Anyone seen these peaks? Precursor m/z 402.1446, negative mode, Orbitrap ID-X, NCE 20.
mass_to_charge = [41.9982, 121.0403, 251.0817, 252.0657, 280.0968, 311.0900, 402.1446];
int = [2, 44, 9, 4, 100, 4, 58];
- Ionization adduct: [M-H]-
- Write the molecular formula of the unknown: C23H21N3O4
- Label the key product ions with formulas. 311.0900 C16H13N3O4-, 280.0968 C17H14NO3-, 252.0657 C15H10NO3-, 251.0817 C15H11N2O2-, 121.0403 C6H5N2O-
- Groups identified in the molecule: amide; benzene ring; pyridine
- Structure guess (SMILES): O=C(NC(Cc1ccccc1)C(=O)Nc1ccc2c(c1)OCCO2)c1cccnc1
